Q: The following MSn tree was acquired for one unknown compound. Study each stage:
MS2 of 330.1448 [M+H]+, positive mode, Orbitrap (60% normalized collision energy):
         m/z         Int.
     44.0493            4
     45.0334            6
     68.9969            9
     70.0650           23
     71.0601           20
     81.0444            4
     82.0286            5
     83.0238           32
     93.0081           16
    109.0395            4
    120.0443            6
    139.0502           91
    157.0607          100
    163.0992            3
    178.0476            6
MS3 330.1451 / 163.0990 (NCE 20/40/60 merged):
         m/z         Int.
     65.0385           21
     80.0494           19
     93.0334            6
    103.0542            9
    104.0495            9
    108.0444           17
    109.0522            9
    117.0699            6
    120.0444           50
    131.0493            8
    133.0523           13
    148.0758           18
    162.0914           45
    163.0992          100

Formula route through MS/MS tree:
C17H20N3O4+, minus C7H7N2O3 gives C10H13NO+
Q: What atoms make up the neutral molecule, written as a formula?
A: C17H19N3O4
Q: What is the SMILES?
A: CCC1CN(C(=O)c2nc(OC)cc(OC)n2)c2ccccc2O1
